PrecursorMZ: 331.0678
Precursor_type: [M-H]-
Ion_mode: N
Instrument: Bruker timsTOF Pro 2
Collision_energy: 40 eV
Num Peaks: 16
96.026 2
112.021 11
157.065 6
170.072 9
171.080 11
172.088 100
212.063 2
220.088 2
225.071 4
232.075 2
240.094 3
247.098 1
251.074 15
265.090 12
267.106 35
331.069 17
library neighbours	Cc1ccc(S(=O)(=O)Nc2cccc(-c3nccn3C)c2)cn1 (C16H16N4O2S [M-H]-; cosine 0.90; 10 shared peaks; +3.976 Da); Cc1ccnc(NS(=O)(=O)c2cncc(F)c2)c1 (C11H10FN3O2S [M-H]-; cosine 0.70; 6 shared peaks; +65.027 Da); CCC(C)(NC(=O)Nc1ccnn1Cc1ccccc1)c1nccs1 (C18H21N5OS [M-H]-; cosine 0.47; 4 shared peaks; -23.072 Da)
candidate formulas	C15H13FN4O2S (+2.3 ppm), C22H14ClF (-5.2 ppm), C18H18ClO2P (+5.4 ppm), C9H18ClFN4O4S (+8.9 ppm), C15H10F2N4O3 (+9.0 ppm); 91 CHNOPSFCl formulas within 10 ppm
formula	C15H13FN4O2S
smiles	Cn1ccnc1-c1cccc(NS(=O)(=O)c2cncc(F)c2)c1
